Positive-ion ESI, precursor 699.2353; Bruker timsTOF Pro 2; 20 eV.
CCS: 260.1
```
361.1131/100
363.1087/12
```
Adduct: [2M+Na]+
Formula: C15H22N4OS2
